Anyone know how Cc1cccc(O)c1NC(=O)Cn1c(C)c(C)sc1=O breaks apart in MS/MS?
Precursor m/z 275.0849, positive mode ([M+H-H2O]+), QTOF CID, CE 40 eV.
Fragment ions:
strong (>30%): 146.061 [C9H8NO+]
medium (5-30%): 91.055 [C7H7+] 114.038 [C5H8NS+] 116.050 [C8H6N+] 117.057 [C8H7N+] 118.066 [C8H8N+]
weak (<5%): 87.027 106.042 [C7H6O+]
